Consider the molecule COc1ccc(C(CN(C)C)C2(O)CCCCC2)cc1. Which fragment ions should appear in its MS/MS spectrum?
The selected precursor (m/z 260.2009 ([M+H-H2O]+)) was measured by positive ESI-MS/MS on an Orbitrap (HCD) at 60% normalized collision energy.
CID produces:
strong (over 30%) at m/z 58.0648; 121.0643.
medium (5 to 30%) at m/z 91.0538; 147.0800; 79.0539.
weak (up to 5%) at m/z 158.0723; 81.0694.
